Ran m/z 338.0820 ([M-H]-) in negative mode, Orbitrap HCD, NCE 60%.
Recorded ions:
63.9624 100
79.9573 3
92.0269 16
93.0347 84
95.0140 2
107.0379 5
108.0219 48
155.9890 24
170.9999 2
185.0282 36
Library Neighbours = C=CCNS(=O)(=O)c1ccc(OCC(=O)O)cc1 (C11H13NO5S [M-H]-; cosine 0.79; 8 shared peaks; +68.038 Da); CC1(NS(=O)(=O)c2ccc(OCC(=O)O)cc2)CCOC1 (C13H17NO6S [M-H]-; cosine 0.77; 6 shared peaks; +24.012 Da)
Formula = C14H17N3O5S
Fragments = 185.0282 C8H9O3S-, 155.9890 C6H4O3S-, 107.0379 C6H5NO-, 93.0347 C6H5O-, 92.0269 C6H4O-, 63.9624 O2S-
Groups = carboxylic acid; sulfonamide; benzene ring; pyrazole
Smiles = c1cc(OCC)ccc1S(=O)(=O)NC(C(=O)O)c1cnn(C)c1
